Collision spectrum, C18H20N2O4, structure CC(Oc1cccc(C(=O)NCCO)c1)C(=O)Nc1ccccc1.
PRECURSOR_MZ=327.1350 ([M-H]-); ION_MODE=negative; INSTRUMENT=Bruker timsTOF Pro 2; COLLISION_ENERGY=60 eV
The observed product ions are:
92.0272 17 C6H4O-
92.0501 9 C6H6N-
93.0352 100 C6H5O-
118.0303 9 C7H4NO-
121.0288 9 C7H5O2-
148.0410 15 C8H6NO2-
150.0559 24 C8H8NO2-
160.0404 8 C9H6NO2-
162.0561 5 C9H8NO2-
168.0825 6
178.0501 13 C9H8NO3-
180.0665 18 C9H10NO3-
Collision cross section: 174.8
